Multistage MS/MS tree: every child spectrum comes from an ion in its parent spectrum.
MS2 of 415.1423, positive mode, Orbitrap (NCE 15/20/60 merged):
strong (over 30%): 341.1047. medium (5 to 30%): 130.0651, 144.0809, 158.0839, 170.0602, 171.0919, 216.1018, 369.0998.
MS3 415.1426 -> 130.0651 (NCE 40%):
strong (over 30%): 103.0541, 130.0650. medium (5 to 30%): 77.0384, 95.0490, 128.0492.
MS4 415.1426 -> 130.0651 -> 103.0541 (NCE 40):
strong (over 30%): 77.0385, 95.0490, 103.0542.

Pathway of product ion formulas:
C22H24ClN2O4+ -(C13H16ClNO4)-> C9H8N+ -(CHN)-> C8H7+
Ionization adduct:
[M+H]+
Which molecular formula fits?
C22H23ClN2O4
Which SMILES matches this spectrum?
CCOC(=O)C(Cc1c[nH]c2ccccc12)NC(=O)COc1ccc(Cl)c(C)c1
